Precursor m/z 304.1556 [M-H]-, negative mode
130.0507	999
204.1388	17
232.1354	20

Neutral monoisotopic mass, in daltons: 305.1627
Predicted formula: C17H23NO4
Formula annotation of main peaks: 130.0507 C5H8NO3-
What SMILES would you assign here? CCc1ccc(C(C)CC(=O)N2CCOC(C(=O)O)C2)cc1
Instrument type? Bruker timsTOF Pro 2
Which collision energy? 40 eV
CCS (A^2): 178.0
